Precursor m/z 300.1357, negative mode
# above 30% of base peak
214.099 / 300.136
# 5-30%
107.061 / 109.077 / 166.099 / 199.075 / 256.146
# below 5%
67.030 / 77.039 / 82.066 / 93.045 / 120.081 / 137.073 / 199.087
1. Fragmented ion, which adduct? [M-H]-
2. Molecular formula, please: C16H19N3O3
3. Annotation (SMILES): CC(C)n1ccc(C(=O)N(C)Cc2ccc(C(=O)O)cc2)n1
4. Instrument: Bruker timsTOF Pro 2
5. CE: 20/40/60 eV combined
6. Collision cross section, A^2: 185.3
